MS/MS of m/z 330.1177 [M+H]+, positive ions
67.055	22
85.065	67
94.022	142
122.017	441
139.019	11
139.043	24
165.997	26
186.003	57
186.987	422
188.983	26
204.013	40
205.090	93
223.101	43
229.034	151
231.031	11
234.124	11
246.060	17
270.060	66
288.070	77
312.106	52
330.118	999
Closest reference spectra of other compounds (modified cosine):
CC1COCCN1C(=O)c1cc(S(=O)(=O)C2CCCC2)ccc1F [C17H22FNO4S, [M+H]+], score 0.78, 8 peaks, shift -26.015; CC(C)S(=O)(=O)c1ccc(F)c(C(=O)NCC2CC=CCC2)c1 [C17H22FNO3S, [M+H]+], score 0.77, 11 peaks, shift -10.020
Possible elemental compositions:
C15H20FNO4S (+2.2 ppm), C17H22Cl2FN (-2.8 ppm), C11H19N7OS2 (+3.6 ppm), C13H20ClN5OS (+8.2 ppm), C12H16FN5O5 (-9.5 ppm); 55 CHNOPSFCl formulas within 10 ppm
What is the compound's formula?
C15H20FNO4S
Fragment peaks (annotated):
288.070 C12H15FNO4S+, 270.060 C12H13FNO3S+, 229.034 C10H10FO3S+, 186.987 C7H4FO3S+, 186.003 C7H5FNO2S+, 122.017 C7H3FO+, 94.022 C6H3F+, 85.065 C5H9O+
Which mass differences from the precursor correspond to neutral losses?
C3H6 (propene) to 288.070
Translate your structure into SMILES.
CC(C)S(=O)(=O)c1ccc(F)c(C(=O)NC2CCCOC2)c1
Instrument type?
Bruker timsTOF Pro 2
CE:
stepped 20/40/60 eV
Collision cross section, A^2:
178.4
